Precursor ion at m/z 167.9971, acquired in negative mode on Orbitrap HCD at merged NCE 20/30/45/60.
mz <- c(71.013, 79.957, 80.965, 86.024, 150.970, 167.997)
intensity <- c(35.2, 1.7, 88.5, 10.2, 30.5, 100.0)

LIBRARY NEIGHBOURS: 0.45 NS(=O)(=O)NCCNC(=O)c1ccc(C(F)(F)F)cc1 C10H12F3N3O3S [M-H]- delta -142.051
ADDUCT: [M-H]-
FORMULA: C3H7NO5S
FRAGMENTS: 150.970 C3H3O5S-; 86.024 C3H4NO2-; 80.965 HO3S-; 71.013 C3H3O2-
NEUTRAL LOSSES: H3N (ammonia) to 150.970
RDBE: 1
CLASS: Carboxylic acids and derivatives
GROUPS: carboxylic acid, primary amine, sulfonic acid
SMILES: NC(CS(=O)(=O)O)C(=O)O
NAME: L-Cysteic acid
REPORTED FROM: Homo sapiens
